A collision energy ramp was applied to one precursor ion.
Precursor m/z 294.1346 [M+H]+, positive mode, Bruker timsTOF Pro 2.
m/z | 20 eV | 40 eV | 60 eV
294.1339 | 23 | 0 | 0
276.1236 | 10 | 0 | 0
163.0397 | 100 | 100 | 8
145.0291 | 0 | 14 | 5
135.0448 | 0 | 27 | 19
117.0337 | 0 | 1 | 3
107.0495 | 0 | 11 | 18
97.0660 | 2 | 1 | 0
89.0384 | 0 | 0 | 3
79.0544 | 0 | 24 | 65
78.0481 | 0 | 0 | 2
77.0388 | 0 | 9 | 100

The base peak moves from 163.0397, C9H7O3+, at the lowest energy to 77.0388, C6H5+, at the highest.
- Peak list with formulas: 163.0397 C9H7O3+, 145.0291 C9H5O2+, 135.0448 C8H7O2+, 107.0495 C7H7O+, 79.0544 C6H7+, 77.0388 C6H5+
- Composition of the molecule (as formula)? C15H19NO5
- Connectivity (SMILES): Cc1c(C(=O)O)cccc1C(=O)NCC1(CO)CCOC1
